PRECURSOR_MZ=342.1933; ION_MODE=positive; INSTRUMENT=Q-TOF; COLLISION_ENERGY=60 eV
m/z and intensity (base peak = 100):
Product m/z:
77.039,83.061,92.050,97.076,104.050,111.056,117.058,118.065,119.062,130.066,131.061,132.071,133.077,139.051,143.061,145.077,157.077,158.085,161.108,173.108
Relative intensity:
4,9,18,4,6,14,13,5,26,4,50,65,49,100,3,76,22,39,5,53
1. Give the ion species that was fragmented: [M+H]+
2. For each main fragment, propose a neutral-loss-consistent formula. 173.108 C11H13N2+, 158.085 C10H10N2+, 145.077 C9H9N2+, 139.051 C6H7N2O2+, 133.077 C8H9N2+, 132.071 C8H8N2+, 131.061 C8H7N2+, 119.062 C7H7N2+
3. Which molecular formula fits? C18H23N5O2
4. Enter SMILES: CCCn1c(CN2CCN3C(=O)C(=O)NCC3C2)nc2ccccc21
5. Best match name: 8-[(1-propyl-1H-1,3-benzodiazol-2-yl)methyl]-octahydro-1H-[1,4]diazino[1,2-a]pyrazine-3,4-dione
